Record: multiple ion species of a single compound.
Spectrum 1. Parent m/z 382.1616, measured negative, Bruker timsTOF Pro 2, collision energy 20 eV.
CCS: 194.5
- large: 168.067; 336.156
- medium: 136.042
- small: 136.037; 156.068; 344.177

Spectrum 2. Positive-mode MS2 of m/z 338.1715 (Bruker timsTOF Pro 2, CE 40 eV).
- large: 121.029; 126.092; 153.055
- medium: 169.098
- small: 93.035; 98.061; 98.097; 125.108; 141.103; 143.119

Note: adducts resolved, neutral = 337.1634 from 382.1616 as [M+HCOO]-; 337.1642 from 338.1715 as [M+H]+.
formula	C16H23N3O5
fragments	from the [M+HCOO]- precursor, 336.156 C16H22N3O5-, 168.067 C8H10NO3-, 156.068 C7H10NO3-, 136.042 C7H6NO2-
name	methyl 2-methyl-5-[({[1-(2-oxopyrrolidin-1-yl)propan-2-yl]carbamoyl}amino)methyl]furan-3-carboxylate
smiles	COC(=O)c1cc(CNC(=O)NC(C)CN2CCCC2=O)oc1C
